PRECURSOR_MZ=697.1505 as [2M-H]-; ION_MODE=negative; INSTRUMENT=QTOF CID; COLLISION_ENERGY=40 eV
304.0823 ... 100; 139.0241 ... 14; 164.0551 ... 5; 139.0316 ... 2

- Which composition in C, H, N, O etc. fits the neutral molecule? C17H16FNO4S
- SMILES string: CC(NC(=O)c1cc2c(s1)CCOC2)(C(=O)O)c1ccc(F)cc1
